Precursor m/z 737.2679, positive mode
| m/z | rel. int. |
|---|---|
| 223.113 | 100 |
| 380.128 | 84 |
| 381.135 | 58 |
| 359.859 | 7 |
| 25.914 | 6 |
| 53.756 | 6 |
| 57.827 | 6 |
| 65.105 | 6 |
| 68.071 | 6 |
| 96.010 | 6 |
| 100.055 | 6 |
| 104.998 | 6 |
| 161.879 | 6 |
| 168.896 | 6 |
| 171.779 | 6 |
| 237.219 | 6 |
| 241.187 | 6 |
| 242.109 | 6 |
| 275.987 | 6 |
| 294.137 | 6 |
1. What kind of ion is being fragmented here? [2M+Na]+
2. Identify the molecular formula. C20H23NO3S
3. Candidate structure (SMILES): CC1(S(=O)(=O)NC(c2ccccc2)c2ccc3c(c2)CCCO3)CC1
4. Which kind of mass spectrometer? Bruker timsTOF Pro 2
5. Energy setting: 40 eV
6. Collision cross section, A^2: 256.8
